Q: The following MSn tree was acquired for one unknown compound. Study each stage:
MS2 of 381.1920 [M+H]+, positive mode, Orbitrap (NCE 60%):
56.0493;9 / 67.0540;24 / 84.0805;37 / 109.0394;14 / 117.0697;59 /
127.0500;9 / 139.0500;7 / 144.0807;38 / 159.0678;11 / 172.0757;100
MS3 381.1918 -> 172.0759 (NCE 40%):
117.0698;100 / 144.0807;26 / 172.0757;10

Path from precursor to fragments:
C21H25N4O3+ -(C10H15N3O2)-> C11H10NO+
Predicted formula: C21H24N4O3. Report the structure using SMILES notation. Cc1cc(C)c2cc(C(=O)N3CCC(n4ncc(C(=O)O)c4C)CC3)[nH]c2c1.
